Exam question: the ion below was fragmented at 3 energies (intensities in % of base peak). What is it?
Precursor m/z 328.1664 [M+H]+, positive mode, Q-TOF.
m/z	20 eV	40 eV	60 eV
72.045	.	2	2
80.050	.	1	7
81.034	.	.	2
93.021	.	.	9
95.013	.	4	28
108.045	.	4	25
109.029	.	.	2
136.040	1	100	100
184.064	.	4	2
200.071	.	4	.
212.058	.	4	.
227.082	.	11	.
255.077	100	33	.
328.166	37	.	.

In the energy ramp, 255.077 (C14H11N2O3+) starts as the base peak and 136.040 (C7H6NO2+) ends as it.
Formula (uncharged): C18H21N3O3
Suggested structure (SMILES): CCN(CC)C(=O)c1cccc(NC(=O)c2ccc(OC)nc2)c1
